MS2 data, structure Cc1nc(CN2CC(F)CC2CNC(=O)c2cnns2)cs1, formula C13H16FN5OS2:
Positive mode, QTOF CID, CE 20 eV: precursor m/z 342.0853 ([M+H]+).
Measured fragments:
112.0221 / 100% C5H6NS+
129.0830 / 9% C6H10FN2+
143.9943 / 10%
157.0780 / 27% C7H10FN2O+
169.0780 / 53%
181.0436 / 12% C8H9N2OS+
199.0708 / 11% C9H12FN2S+
201.0499 / 52% C8H10FN2OS+
202.0571 / 31%
213.0863 / 78% C10H14FN2S+
260.0860 / 16%
280.0920 / 10%
286.0849 / 9%
294.0737 / 13%
314.0799 / 27%
342.0859 / 70% C13H17FN5OS2+
CCS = 172.7
